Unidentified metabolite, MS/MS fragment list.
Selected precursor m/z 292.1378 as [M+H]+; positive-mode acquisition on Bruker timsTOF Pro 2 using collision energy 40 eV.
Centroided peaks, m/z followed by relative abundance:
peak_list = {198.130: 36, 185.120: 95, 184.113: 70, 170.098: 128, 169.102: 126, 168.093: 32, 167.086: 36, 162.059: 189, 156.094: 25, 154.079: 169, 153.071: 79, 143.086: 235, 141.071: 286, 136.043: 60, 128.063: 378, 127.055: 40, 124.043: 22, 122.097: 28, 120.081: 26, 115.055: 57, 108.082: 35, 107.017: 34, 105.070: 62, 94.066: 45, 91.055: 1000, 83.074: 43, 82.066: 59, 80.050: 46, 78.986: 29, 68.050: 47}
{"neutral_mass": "291.1293", "formula": "C16H21NO2S", "rdbe": "7", "groups": "sulfone; tertiary amine; benzene ring; pyrrolidine", "smiles": "CS(=O)(=O)CCN1C2C=C(c3ccccc3)CC1CC2"}
